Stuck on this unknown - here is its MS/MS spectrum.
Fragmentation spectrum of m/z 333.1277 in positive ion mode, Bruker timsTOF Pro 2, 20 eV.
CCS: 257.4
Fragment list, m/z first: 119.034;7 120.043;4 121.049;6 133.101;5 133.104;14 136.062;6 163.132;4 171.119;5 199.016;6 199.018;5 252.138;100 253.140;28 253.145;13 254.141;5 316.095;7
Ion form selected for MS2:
[M+H]+
Neutral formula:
C17H20N2O3S
Suggested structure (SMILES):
c1cccc(NS(=O)(=O)c2c(C)c(C)cc(C)c2C)c1C(N)=O
